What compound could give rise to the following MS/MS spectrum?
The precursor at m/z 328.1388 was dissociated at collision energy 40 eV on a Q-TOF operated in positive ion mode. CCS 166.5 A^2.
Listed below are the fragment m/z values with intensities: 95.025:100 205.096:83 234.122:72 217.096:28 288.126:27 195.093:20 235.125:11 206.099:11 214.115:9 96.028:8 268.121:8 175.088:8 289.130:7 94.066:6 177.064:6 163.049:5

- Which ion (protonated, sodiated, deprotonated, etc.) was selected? [M+H]+
- neutral_monoisotopic_mass: 327.1307
- Composition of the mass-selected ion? C14H17F3N5O+
- Note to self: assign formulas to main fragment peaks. 234.122 C10H15F3N3+, 205.096 C9H12F3N2+, 95.025 C4H3N2O+
- Formula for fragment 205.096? C9H12F3N2+
- Which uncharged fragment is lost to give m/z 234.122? C4H2N2O
- Determine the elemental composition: C14H16F3N5O
- RDBE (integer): 8
- Which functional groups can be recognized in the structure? amide; piperidine; imidazole; pyrazole; trifluoromethyl
- Structure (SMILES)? Cn1cc(C(F)(F)F)nc1C1CCCN(C(=O)c2cc[nH]n2)C1
